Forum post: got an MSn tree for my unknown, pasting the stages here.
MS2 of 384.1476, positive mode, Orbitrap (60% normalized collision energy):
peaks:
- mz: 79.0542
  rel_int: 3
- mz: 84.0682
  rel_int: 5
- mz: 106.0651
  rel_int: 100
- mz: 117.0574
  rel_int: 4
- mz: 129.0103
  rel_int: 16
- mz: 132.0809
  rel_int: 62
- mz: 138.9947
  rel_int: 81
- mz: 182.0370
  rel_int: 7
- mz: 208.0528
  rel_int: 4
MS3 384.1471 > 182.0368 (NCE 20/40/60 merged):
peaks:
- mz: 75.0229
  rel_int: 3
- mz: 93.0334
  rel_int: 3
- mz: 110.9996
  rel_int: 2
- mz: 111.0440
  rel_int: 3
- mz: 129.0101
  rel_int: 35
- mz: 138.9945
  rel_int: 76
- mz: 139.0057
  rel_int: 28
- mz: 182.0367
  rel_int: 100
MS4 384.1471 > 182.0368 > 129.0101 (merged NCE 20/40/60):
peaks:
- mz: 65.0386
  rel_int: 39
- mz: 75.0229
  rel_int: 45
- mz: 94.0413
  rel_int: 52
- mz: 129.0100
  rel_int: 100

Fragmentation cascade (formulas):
C21H23ClN3O2+ -(C12H14N2O)-> C9H9ClNO+ -(C3H3N)-> C6H6ClO+
How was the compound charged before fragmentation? [M+H]+
Chemical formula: C21H22ClN3O2
Structure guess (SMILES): O=C1Nc2ccccc2CCC1N1CCN(C(=O)c2cccc(Cl)c2)CC1
